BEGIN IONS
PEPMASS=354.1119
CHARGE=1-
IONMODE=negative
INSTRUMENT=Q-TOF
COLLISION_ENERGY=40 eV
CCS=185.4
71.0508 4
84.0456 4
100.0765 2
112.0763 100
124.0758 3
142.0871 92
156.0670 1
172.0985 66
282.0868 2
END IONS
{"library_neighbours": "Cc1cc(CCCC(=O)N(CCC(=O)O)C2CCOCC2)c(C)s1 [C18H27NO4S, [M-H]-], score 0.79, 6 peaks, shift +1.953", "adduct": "[M-H]-", "formula": "C17H22ClNO5", "fragments": "172.0985 C8H14NO3-, 142.0871 C7H12NO2-, 112.0763 C6H10NO-, 84.0456 C4H6NO-, 71.0508 C4H7O-", "groups": "carboxylic acid; amide; benzene ring; aryl chloride", "smiles": "O=C(O)CCN(C(=O)COCc1ccccc1Cl)C1CCOCC1"}
